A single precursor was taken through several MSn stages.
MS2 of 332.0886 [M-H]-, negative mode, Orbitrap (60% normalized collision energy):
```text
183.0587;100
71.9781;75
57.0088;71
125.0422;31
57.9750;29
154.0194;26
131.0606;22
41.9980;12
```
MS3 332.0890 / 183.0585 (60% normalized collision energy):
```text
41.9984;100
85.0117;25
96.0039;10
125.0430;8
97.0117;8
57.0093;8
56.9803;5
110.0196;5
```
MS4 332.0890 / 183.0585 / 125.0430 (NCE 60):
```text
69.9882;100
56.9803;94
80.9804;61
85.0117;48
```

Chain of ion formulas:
C16H18N3OS2-, minus C8H7NS gives C8H11N2OS-, minus CH2N2O gives C7H9S-
FORMULA: C16H19N3OS2
SMILES: CCc1c(C(=O)NNC(=S)NCc2ccccc2)csc1C
